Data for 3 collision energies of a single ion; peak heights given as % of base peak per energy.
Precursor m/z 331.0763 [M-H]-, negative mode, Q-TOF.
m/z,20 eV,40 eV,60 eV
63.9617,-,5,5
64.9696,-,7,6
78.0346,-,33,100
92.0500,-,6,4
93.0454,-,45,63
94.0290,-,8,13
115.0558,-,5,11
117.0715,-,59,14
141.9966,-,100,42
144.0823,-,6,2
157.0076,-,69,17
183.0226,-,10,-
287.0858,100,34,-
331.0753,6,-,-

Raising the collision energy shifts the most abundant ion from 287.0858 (C15H15N2O2S-) to 78.0346 (C5H4N-).
Assign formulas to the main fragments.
287.0858 C15H15N2O2S-; 157.0076 C5H5N2O2S-; 141.9966 C5H4NO2S-; 117.0715 C9H9-; 115.0558 C9H7-; 94.0290 C5H4NO-; 78.0346 C5H4N-
Elemental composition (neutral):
C16H16N2O4S
Can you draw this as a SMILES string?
O=C(O)c1ccc(S(=O)(=O)NCC2CC2c2ccccc2)cn1
